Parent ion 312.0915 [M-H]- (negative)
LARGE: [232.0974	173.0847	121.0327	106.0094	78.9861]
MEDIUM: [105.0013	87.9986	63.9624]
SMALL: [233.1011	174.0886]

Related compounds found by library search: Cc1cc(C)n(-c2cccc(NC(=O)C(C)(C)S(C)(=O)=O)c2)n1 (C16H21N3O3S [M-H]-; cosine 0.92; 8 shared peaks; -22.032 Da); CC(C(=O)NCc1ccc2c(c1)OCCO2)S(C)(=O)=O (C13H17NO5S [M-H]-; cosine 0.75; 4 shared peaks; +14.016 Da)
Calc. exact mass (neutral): 313.0984
Formulas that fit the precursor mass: C14H19NO5S (+1.2 ppm), C9H17ClF5N3O (+2.4 ppm), C8H17F5N3O2P (+2.9 ppm); 46 CHNOPSFCl formulas within 10 ppm
Proposed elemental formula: C14H19NO5S
Exercise: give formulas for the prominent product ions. 232.0974 C13H14NO3-, 173.0847 C11H11NO-, 121.0327 C4H9O2S-, 106.0094 C3H6O2S-, 105.0013 C3H5O2S-, 87.9986 C3H4OS-, 78.9861 CH3O2S-, 63.9624 O2S-
Output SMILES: COC(=O)c1ccc(NC(=O)C(C)(C)S(C)(=O)=O)cc1C
Assigned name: methyl 4-(2-methanesulfonyl-2-methylpropanamido)-2-methylbenzoate
Which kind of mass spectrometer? Bruker timsTOF Pro 2
Collision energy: 40 eV
Collision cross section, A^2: 177.1
